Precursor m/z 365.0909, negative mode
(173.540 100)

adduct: [M+Cl]-
formula: C15H20F2N2O2S
instrument: Orbitrap ID-X
collision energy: NCE 60%
